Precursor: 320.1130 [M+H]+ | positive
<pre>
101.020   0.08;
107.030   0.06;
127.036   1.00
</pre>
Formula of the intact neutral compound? C14H19F2NO3S. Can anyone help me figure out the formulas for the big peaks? 127.036 C7H5F2+; 107.030 C7H4F+. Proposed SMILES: CCCS(=O)(=O)CC(=O)NCC(C)c1ccc(F)c(F)c1. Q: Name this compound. N-[2-(3,4-difluorophenyl)propyl]-2-(propane-1-sulfonyl)acetamide. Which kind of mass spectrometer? Bruker timsTOF Pro 2. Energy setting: 60 eV. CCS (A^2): 171.7.
